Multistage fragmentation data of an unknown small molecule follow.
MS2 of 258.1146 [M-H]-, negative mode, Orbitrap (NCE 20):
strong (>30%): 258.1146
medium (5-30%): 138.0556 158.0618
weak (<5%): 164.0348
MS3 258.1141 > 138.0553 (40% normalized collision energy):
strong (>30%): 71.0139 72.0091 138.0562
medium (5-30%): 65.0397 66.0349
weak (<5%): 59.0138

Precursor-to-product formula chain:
C12H17FNO4- -(C5H9FO2)-> C7H8NO2-
formula	C12H18FNO4
smiles	CC(C)(C)OC(=O)N1C2CC(F)C(C2)C1C(=O)O
